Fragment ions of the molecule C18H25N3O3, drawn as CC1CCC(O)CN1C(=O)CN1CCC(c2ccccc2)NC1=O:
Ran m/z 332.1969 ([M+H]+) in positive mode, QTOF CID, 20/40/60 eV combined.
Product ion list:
m/z: 217.099 | int: 100
m/z: 189.103 | int: 45
m/z: 91.055 | int: 20
m/z: 146.097 | int: 15
m/z: 119.086 | int: 12
m/z: 85.040 | int: 7
m/z: 332.197 | int: 3
m/z: 116.107 | int: 3
CCS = 181.2
